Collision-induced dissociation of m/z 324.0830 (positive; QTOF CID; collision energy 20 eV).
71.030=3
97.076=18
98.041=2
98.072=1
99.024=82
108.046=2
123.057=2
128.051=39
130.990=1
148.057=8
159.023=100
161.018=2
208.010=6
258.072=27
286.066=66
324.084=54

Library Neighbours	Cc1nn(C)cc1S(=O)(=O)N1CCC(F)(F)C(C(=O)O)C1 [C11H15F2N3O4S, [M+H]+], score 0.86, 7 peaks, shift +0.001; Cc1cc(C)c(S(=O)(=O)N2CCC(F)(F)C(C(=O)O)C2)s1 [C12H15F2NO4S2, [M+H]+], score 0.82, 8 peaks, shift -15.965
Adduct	[M+H]+
Candidate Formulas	C11H15F2N3O4S (+1.8 ppm), C9H20F2NO5PS (-3.3 ppm), C13H13F4NO4 (-7.3 ppm); 75 CHNOPSFCl formulas within 10 ppm
Formula	C11H15F2N3O4S
Smiles	CCn1cc(S(=O)(=O)N2CCC(F)(F)C(C(=O)O)C2)cn1
